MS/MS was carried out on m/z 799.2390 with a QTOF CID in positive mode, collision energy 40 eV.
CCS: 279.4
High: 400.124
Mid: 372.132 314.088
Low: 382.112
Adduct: [2M+H]+
Neutral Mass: 399.1165
Formula: C19H18FN5O2S
